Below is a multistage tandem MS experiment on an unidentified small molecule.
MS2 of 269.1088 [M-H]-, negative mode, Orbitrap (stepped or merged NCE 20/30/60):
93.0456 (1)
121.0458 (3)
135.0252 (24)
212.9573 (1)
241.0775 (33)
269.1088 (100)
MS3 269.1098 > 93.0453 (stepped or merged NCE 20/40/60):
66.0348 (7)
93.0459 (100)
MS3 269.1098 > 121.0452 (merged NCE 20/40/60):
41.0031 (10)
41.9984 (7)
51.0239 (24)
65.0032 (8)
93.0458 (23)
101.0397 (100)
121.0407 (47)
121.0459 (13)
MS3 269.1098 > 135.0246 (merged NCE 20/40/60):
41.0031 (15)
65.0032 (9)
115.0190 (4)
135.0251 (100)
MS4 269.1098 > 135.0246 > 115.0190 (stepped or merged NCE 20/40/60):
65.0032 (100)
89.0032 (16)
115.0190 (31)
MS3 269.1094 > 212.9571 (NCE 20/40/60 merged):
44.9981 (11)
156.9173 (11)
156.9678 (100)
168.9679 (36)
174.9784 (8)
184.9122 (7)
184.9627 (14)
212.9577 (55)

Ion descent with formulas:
C16H14FN2O- -(C11H9FO)-> C5H5N2-
C16H14FN2O- -(C8H8N2O)-> C8H6F-
1. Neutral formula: C16H15FN2O
2. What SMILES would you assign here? O=C(Nc1ccncc1)C1(c2ccc(F)cc2)CCC1
